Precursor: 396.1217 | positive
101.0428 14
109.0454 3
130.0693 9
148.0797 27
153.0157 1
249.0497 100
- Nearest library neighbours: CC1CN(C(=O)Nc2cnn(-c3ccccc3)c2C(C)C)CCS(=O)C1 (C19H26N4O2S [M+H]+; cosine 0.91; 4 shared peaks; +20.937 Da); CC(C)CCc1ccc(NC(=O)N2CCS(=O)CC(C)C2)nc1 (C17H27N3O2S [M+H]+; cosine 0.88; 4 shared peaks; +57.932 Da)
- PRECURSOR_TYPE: [M+H]+
- Neutral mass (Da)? 395.1137
- Formulas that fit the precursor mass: C18H22FN3O2S2 (+1.7 ppm), C20H23ClFNO2S (+5.6 ppm), C12H19ClFN7O5 (+6.1 ppm), C12H20F2N7O2PS (+10.0 ppm); 154 CHNOPSFCl formulas within 10 ppm
- Best-fit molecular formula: C18H22FN3O2S2
- Note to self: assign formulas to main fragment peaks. 249.0497 C12H10FN2OS+, 148.0797 C6H14NOS+, 130.0693 C6H12NS+, 109.0454 C7H6F+, 101.0428 C5H9S+
- Which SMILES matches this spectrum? Cc1nc(NC(=O)N2CCS(=O)CC(C)C2)sc1Cc1ccccc1F
- Substance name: N-{5-[(2-fluorophenyl)methyl]-4-methyl-1,3-thiazol-2-yl}-6-methyl-1-oxo-1lambda4,4-thiazepane-4-carboxamide
- Which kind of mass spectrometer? Bruker timsTOF Pro 2
- Collision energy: 40 eV
- CCS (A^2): 193.0
